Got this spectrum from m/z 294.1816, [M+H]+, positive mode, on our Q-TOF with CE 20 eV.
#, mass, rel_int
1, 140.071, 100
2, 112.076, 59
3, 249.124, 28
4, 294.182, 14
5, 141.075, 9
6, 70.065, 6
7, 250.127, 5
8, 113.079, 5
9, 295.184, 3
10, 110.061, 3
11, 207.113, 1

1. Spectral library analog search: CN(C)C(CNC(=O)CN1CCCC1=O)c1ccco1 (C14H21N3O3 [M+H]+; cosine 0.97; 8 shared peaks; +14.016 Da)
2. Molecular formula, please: C15H23N3O3
3. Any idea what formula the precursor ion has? C15H24N3O3+
4. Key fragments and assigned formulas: 249.124 C13H17N2O3+; 140.071 C7H10NO2+; 112.076 C6H10NO+; 110.061 C6H8NO+; 70.065 C4H8N+
5. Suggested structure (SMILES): CC(=O)N1CCCC1C(=O)NCC(c1ccco1)N(C)C
6. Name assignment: (2S)-1-acetyl-N-[2-(dimethylamino)-2-(furan-2-yl)ethyl]pyrrolidine-2-carboxamide
